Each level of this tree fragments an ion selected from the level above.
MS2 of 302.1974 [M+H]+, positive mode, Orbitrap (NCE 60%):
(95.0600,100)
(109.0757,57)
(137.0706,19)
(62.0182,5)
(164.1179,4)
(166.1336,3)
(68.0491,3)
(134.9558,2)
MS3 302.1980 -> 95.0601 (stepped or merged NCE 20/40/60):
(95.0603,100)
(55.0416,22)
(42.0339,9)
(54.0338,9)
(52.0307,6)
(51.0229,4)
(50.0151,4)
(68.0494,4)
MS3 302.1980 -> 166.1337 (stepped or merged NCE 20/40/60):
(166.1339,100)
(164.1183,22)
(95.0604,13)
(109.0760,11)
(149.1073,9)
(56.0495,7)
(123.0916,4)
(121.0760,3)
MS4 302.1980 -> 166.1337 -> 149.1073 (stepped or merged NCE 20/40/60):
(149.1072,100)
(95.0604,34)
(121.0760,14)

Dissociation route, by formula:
C16H24N5O+ -(C11H17N3O)-> C5H7N2+
C16H24N5O+ -(C7H8N2O)-> C9H16N3+ -(H3N)-> C9H13N2+
1. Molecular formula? C16H23N5O
2. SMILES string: Cc1cc(C2CCN(C(=O)CCc3ccn(C)n3)CC2)n[nH]1
